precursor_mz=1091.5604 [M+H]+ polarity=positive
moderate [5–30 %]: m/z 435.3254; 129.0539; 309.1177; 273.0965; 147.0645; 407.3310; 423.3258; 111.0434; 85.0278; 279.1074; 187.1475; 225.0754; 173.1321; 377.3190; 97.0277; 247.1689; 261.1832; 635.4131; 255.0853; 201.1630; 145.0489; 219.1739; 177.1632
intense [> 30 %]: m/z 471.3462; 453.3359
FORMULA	C53H86O23
RDBE	11
CLASS	Lipids and lipid-like molecules / Prenol lipids
NP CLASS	Terpenoids; Triterpenoids; Oleanane triterpenoids
SMILES	CC1OC(OC2C(OC(=O)C34CCC(C)(C)CC3C3=CCC5C6(C)CC(O)C(OC7OC(CO)C(O)C(O)C7O)C(C)(CO)C6CCC5(C)C3(C)CC4)OC(CO)C(O)C2O)C(O)C(O)C1OC1OCC(O)C(O)C1O
NAME	Polygalasaponin F
INSTRUMENT	Orbitrap ID-X
COLLISION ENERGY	NCE 20%
